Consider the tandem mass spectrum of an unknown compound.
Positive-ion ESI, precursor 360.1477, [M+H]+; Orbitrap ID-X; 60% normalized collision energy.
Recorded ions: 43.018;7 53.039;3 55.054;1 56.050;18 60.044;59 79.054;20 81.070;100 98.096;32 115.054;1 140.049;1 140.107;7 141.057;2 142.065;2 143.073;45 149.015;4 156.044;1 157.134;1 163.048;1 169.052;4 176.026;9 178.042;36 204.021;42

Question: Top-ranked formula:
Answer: C19H22ClN3O2
Question: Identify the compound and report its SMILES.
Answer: CC(=O)NC1CCC(NC(=O)c2cc(-c3ccc(Cl)cc3)c[nH]2)CC1
